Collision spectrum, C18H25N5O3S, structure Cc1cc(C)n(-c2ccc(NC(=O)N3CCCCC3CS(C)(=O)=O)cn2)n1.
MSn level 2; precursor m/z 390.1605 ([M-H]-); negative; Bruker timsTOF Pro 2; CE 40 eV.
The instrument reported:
peak 78.987 0.087 <CH3O2S-> / peak 145.033 0.028 <C6H9O2S-> / peak 146.072 0.026 <C8H8N3-> / peak 172.075 0.112 / peak 187.099 1.000 <C10H11N4->
CCS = 202.8
